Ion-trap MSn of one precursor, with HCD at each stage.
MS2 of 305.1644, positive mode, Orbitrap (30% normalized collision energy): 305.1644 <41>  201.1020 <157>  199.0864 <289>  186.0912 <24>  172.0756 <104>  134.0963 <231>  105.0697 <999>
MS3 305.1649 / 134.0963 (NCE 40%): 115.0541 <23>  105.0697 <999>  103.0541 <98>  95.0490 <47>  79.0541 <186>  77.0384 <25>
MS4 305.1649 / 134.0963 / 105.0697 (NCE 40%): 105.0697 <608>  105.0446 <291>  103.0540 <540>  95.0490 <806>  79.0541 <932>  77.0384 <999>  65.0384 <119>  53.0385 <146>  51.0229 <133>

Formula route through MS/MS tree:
C20H21N2O+, minus C11H9NO gives C9H12N+, minus CH3N gives C8H9+
What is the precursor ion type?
[M+H]+
Formula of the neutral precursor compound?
C20H20N2O
Deduced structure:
Cc1ccc(CN2CCc3[nH]c4ccccc4c(=O)c3C2)cc1
